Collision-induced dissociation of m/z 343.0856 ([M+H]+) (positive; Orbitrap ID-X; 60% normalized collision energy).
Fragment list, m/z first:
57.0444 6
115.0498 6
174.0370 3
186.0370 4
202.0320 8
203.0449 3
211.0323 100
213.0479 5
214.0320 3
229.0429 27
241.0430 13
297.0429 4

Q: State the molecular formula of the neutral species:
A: C16H14N4O3S
Q: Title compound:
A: N-(methylcarbamoyl)-2-(4-oxo-6-phenylthieno[2,3-d]pyrimidin-3-yl)acetamide
Q: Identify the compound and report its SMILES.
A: CNC(=O)NC(=O)Cn1cnc2sc(-c3ccccc3)cc2c1=O
